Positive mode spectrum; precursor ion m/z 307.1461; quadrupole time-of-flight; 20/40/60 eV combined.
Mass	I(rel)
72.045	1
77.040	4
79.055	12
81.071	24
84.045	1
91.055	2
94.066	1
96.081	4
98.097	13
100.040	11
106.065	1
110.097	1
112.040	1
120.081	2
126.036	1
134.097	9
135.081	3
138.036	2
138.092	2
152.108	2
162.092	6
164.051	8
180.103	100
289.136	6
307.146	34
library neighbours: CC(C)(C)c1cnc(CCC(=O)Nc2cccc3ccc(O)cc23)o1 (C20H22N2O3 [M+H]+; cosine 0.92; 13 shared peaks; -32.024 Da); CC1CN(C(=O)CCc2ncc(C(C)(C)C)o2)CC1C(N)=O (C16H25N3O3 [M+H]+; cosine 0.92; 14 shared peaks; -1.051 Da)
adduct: [M+H]+
neutral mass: 306.1380
candidate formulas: C14H24FO4P (-2.6 ppm), C16H19FN2O3 (+2.8 ppm), C16H22N2O2S (-4.5 ppm); 34 CHNOPSFCl formulas within 10 ppm
formula: C16H19FN2O3
fragments: 289.136 C16H18FN2O2+, 164.051 C9H7FNO+, 98.097 C6H12N+, 96.081 C6H10N+
smiles: CC(C)(C)c1cnc(CCC(=O)Nc2ccc(O)cc2F)o1
